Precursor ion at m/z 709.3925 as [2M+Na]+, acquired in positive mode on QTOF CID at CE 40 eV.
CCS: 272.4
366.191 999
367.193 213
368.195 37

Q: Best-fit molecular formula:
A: C18H25N5O2
